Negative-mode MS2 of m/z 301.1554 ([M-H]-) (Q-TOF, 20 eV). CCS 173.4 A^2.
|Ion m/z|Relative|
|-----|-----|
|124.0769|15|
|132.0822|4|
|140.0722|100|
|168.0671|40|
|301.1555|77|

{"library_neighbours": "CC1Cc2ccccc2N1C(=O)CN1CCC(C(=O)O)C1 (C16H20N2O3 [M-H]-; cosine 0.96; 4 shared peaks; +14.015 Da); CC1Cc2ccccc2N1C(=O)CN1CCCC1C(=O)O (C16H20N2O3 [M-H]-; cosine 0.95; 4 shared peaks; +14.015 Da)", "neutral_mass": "302.1630", "candidate_formulas": "C17H22N2O3 (-1.2 ppm), C10H19FN8O2 (+3.9 ppm), C15H27O4P (-6.7 ppm); 22 CHNOPSFCl formulas within 10 ppm", "formula": "C17H22N2O3", "smiles": "CC1Cc2ccccc2N1C(=O)CN1CCCC(C(=O)O)C1"}
